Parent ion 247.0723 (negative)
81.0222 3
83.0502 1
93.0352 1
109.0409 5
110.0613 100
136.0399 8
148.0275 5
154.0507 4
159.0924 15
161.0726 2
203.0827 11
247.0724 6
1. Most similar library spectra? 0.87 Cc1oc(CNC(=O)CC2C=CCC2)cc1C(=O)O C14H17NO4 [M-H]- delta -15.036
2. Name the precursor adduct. [M-H]-
3. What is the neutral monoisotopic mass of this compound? 248.0797
4. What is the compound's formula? C12H12N2O4
5. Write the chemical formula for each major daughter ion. 203.0827 C11H11N2O2-; 159.0924 C10H11N2-; 136.0399 C7H6NO2-; 110.0613 C6H8NO-; 109.0409 C5H5N2O-
6. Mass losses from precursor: CO2 (carbon dioxide) to 203.0827
7. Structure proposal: c1(C)oc(CNC(=O)c2ccc[nH]2)cc1C(=O)O
8. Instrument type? Bruker timsTOF Pro 2
9. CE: 20 eV
10. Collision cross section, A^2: 167.8
